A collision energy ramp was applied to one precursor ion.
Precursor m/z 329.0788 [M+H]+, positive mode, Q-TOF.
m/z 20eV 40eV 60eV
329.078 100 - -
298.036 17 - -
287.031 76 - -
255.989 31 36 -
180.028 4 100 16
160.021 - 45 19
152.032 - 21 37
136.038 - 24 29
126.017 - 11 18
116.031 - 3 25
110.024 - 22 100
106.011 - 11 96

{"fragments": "298.036 C10H11F3NO4S+, 287.031 C8H10F3N2O4S+, 255.989 C7H5F3NO4S+, 152.032 C5H5F3NO+, 136.038 C5H5F3N+, 126.017 C3H3F3NO+, 106.011 C3H2F2NO+", "formula": "C11H15F3N2O4S", "smiles": "CCCN(CC(F)(F)F)C(=O)c1ccc(S(=O)(=O)NC)o1"}
